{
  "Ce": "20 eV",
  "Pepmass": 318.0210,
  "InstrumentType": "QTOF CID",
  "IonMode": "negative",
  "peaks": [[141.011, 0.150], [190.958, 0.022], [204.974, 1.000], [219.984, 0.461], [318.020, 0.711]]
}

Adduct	[M-H]-
Formula	C12H14ClNO5S
Fragments	219.984 C7H7ClNO3S-, 204.974 C7H6ClO3S-, 141.011 C7H6ClO-
Groups	carboxylic acid, methoxy, sulfonamide, benzene ring, aryl chloride
Name	2-(4-chloro-2-methoxybenzenesulfonamido)pent-4-enoic acid
Smiles	C=CCC(NS(=O)(=O)c1ccc(Cl)cc1OC)C(=O)O
